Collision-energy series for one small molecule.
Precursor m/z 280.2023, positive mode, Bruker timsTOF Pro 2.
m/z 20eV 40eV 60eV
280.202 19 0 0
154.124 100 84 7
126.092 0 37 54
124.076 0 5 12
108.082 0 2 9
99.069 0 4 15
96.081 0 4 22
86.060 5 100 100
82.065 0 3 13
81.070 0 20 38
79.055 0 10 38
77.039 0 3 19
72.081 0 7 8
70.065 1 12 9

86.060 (C4H8NO+) becomes the base peak at high energy, while 154.124 (C9H16NO+) holds that role at low energy.
What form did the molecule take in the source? [M+H]+. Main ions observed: 154.124 C9H16NO+; 126.092 C7H12NO+; 124.076 C7H10NO+; 99.069 C5H9NO+; 96.081 C6H10N+; 86.060 C4H8NO+; 82.065 C5H8N+; 81.070 C6H9+. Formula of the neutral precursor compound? C15H25N3O2. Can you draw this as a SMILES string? C1CN(Cc2noc(C(C)(C)C)n2)CC(C2CCC2)O1.
